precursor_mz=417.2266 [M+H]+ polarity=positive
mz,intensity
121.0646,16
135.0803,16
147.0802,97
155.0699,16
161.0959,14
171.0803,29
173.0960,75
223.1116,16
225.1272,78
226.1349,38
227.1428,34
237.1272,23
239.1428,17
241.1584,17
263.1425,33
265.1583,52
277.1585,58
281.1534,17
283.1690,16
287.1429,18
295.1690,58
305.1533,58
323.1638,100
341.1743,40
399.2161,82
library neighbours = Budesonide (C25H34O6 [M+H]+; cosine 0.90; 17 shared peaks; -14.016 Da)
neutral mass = 416.2199
formula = C24H32O6
precursor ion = C24H33O6+
class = Steroids and steroid derivatives / Hydroxysteroids
smiles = CC1(C)OC2CC3C4CCC5=CC(=O)C=CC5(C)C4C(O)CC3(C)C2(C(=O)CO)O1
name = Desonide
instrument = Orbitrap ID-X
collision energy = NCE 20%
